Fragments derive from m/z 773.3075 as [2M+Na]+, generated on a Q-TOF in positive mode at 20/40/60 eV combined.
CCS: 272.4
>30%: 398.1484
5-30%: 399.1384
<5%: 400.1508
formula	C22H21N3O3
precursor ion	C44H42N6NaO6+
